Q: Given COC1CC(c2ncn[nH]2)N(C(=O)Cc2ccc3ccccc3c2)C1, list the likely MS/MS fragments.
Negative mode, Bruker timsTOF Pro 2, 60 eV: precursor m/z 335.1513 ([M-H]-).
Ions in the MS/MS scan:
68.0261 12
93.0205 54
104.0385 10
108.0574 11
133.0516 42
135.0675 100
167.0930 47
168.1006 5
CCS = 257.4
